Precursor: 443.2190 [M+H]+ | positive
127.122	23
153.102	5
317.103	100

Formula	C25H26N6O2
Name	Theliatinib
Smiles	C#Cc1cccc(Nc2ncnc3cc(OC)c(NC(=O)N4CC5CCN(C)C5C4)cc23)c1
Instrument	Orbitrap ID-X
Collision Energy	30% (normalized)
